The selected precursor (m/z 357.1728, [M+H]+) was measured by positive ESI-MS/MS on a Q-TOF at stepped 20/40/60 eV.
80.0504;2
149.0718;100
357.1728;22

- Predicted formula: C19H21FN4O2
- Double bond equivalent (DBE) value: 11
- Groups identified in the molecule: amide, lactam, benzene ring, pyrazole, aryl fluoride
- Structure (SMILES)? CN(C(=O)c1cc(C2CC2)n(C)n1)C1CCN(c2ccccc2F)C1=O
